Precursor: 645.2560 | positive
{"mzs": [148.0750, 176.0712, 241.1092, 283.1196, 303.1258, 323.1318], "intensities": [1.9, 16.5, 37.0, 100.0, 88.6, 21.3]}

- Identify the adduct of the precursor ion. [2M+H]+
- Assigned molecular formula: C15H16F2N4O2
- What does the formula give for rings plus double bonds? 9
- Proposed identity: N-[5-(difluoromethyl)-1-methyl-1H-pyrazol-4-yl]-3-acetamido-4-methylbenzamide
- Resolved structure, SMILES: CC(=O)Nc1cc(C(=O)Nc2cnn(C)c2C(F)F)ccc1C
- MS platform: Bruker timsTOF Pro 2
- CE: 40 eV
- CCS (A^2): 239.6
